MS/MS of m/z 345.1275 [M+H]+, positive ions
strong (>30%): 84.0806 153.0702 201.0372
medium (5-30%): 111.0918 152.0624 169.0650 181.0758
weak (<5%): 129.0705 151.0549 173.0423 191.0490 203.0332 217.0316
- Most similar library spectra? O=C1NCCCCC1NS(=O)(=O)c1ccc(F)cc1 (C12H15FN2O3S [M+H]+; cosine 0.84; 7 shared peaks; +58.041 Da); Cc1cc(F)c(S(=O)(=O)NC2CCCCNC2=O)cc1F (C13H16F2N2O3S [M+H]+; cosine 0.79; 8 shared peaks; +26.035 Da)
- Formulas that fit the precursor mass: C18H20N2O3S (+2.2 ppm), C17H22ClFO4 (+3.4 ppm), C21H16F4 (+4.1 ppm), C13H27Cl2N2O2P (+4.4 ppm), C11H20F3N4O3P (-6.6 ppm); 81 CHNOPSFCl formulas within 10 ppm
- Give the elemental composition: C18H20N2O3S
- Annotate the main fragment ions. 201.0372 C12H9OS+; 153.0702 C12H9+; 84.0806 C5H10N+
- Which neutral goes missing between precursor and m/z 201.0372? C6H12N2O2
- Structural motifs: lactam; sulfonamide; benzene ring
- Top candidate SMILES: O=C1NCCCCC1NS(=O)(=O)c1ccc(-c2ccccc2)cc1
- Which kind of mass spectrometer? Bruker timsTOF Pro 2
- Collision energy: 40 eV
- Collision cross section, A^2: 185.6
